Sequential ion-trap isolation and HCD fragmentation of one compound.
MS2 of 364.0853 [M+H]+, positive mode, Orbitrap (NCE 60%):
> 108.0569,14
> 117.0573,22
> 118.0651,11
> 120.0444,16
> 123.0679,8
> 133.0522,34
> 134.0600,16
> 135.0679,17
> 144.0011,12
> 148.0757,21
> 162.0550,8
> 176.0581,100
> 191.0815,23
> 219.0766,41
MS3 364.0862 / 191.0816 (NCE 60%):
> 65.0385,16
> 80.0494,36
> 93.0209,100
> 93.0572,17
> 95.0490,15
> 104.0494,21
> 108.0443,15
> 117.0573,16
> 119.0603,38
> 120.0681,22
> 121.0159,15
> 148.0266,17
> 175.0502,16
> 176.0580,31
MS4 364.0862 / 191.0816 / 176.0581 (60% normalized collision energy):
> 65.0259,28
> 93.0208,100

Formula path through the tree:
C17H16ClFN3O3+, minus C7H5ClFNO gives C10H11N2O2+, minus CH3 gives C9H8N2O2+
FORMULA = C17H15ClFN3O3
SMILES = COc1ccc(C(=O)Nc2cccc(F)c2Cl)cc1N1CCNC1=O
